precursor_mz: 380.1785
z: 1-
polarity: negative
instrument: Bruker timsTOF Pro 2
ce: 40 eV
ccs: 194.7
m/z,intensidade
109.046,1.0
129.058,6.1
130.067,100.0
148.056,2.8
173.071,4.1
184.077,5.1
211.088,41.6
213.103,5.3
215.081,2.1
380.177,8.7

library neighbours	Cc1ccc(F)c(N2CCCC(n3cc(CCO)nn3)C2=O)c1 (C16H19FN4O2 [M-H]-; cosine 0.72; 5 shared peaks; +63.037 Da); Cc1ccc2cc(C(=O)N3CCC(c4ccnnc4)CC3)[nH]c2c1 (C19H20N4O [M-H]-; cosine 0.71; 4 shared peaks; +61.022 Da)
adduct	[M-H]-
candidate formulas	C17H27F4N3S (-1.1 ppm), C16H30Cl2FN5 (-1.2 ppm), C22H24FN3O2 (+1.4 ppm), C17H30F2NO4P (-6.0 ppm), C17H27N5O3S (+6.1 ppm); 63 CHNOPSFCl formulas within 10 ppm
formula	C22H24FN3O2
fragments	213.103 C13H13N2O-; 211.088 C13H11N2O-; 184.077 C12H10NO-; 130.067 C9H8N-; 129.058 C9H7N-
smiles	Cc1ccc2cc(C(=O)NCC3CN(Cc4ccc(F)cc4)CCO3)[nH]c2c1
